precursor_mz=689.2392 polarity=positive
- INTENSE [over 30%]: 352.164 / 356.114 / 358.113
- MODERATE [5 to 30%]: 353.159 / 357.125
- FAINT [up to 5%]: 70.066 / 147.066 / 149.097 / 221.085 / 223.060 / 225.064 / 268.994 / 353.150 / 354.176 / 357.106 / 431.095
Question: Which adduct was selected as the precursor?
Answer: [2M+Na]+
Question: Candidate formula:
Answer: C17H20ClN3O2
Question: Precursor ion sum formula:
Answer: C34H40Cl2N6NaO4+
Question: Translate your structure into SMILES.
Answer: c1(C(=O)N(Cc2ccc(OC)cc2)C2CC2)c(Cl)cnn1CC
Question: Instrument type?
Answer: Bruker timsTOF Pro 2
Question: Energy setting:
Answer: stepped 20/40/60 eV
Question: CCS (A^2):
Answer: 243.5
